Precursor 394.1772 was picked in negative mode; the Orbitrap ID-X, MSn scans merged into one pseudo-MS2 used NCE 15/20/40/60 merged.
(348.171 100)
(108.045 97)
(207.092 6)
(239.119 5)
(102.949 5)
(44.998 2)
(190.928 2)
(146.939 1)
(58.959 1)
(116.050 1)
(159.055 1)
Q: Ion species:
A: [M+HCOO]-
Q: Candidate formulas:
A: C21H23N3O2 (-0.1 ppm), C9H26F2N7O3P (-3.7 ppm), C10H26ClF2N7O2 (-4.2 ppm); 20 CHNOPSFCl formulas within 5 ppm
Q: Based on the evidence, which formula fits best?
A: C21H23N3O2
Q: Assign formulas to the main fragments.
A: 348.171 C21H22N3O2-, 207.092 C14H11N2-, 108.045 C6H6NO-
Q: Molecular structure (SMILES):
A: c1cc(OCC2CCN(C(=O)c3cc4ccccc4[nH]3)CC2)cc(C)n1
